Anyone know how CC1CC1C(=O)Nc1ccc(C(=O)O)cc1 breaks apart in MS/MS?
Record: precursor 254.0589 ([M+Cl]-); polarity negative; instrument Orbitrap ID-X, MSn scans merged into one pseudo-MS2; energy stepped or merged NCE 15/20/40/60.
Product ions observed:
High (over 30%): [174.0920, 218.0818]
Mid (5 to 30%): [92.0503]
